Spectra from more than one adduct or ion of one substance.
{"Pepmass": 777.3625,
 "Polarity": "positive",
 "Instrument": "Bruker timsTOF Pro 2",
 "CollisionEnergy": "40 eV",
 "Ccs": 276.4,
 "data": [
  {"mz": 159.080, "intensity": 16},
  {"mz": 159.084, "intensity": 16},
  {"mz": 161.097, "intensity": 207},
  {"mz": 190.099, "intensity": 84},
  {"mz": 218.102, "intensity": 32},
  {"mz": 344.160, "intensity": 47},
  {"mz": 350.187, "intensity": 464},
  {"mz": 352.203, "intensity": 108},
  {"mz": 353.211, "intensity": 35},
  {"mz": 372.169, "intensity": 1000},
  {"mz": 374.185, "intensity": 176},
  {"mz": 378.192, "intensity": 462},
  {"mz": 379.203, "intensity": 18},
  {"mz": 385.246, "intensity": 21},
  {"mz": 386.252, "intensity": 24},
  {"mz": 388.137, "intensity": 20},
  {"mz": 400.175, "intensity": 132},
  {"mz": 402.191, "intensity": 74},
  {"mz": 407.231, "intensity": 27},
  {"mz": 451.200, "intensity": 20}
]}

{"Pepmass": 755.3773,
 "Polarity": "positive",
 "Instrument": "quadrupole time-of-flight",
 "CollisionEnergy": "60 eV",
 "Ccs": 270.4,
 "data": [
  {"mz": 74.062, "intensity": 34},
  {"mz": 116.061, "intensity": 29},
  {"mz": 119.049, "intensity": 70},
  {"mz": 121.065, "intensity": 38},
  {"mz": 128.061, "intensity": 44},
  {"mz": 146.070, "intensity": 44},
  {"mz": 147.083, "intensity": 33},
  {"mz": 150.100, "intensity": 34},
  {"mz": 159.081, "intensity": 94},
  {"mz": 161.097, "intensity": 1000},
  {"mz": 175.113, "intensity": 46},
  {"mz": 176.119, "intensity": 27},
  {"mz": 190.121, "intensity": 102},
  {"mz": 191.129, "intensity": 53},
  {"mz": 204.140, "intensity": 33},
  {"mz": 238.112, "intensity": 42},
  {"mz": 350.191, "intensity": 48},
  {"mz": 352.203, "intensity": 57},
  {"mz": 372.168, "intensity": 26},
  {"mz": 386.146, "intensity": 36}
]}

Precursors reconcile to 377.1866 from 777.3625 as [2M+Na]+, 377.1850 from 755.3773 as [2M+H]+.
Formula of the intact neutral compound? C21H23N5O2
Assign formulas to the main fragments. from the [2M+Na]+ precursor, 400.175 C21H23N5NaO2+; 218.102 C8H13N5NaO+; 161.097 C11H13O+
Annotation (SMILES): COc1cccc(C2CC(N(C)C(=O)Cn3nnc(-c4ccccc4)n3)C2)c1
